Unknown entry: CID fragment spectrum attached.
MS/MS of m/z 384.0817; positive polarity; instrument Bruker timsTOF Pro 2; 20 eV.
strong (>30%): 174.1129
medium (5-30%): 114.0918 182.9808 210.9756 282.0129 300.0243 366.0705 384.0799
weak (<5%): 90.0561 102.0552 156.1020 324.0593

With [M+H]+ as the ion type, we get M = 384.0817 - 1.0073 = 383.0744.
Elemental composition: C17H22BrNO4, +3.1 ppm, RDBE 7.
Working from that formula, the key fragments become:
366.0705 C17H21BrNO3+, loss of water (H2O)
300.0243 C12H15BrNO3+, loss of C5H8O
282.0129 C12H13BrNO2+, loss of C5H10O2
210.9756 C9H8BrO+, loss of C8H15NO3
182.9808 C8H8Br+, loss of C9H15NO4
174.1129 C8H16NO3+, loss of C9H7BrO
156.1020 C8H14NO2+, loss of C9H9BrO2
114.0918 C6H12NO+, loss of C11H11BrO3
Identification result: 3-[3-(2-bromophenyl)-N-(oxan-4-yl)propanamido]propanoic acid (C17H22BrNO4) with SMILES O=C(O)CCN(C(=O)CCc1ccccc1Br)C1CCOCC1.
